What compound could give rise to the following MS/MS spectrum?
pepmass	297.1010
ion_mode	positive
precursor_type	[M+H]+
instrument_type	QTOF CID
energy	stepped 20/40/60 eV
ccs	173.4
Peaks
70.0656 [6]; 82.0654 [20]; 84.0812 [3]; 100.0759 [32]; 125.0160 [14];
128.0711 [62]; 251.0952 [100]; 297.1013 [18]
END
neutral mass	296.0928
precursor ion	C14H18ClN2O3+
fragments	251.0952 C13H16ClN2O+; 128.0711 C6H10NO2+; 125.0160 C7H6Cl+; 100.0759 C5H10NO+; 84.0812 C5H10N+; 82.0654 C5H8N+; 70.0656 C4H8N+
neutral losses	CH2O2 (formic acid (or H2O + CO)) to 251.0952
diagnostic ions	125.0160 = chlorobenzyl, 70.0656 = pyrrolinium (proline/pyrrolidine immonium)
formula	C14H17ClN2O3
rdbe	7
groups	carboxylic acid; amide; tertiary amine; benzene ring; pyrrolidine; aryl chloride
smiles	O=C(CN1CCCC1C(=O)O)NCc1cccc(Cl)c1
